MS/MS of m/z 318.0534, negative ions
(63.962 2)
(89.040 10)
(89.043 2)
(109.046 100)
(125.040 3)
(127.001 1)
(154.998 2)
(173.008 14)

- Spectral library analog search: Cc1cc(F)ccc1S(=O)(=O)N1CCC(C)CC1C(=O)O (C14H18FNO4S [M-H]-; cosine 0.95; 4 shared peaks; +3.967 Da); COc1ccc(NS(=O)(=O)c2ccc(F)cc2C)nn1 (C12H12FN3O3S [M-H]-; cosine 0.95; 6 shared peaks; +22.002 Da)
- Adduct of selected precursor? [M-H]-
- Formulas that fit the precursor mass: C12H12F3N3O2S (+1.4 ppm), C7H15F2N5O3S2 (+7.0 ppm), C9H16F2NO7P (-8.1 ppm); 74 CHNOPSFCl formulas within 10 ppm
- From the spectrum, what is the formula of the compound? C12H12F3N3O2S
- Which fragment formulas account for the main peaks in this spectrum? 173.008 C7H6FO2S-, 109.046 C7H6F-, 89.040 C7H5-
- SMILES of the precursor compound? Cc1cc(F)ccc1S(=O)(=O)Nc1cnn(CC(F)F)c1
- Instrument: Bruker timsTOF Pro 2
- Collision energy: 60 eV
- Collision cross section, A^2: 164.1
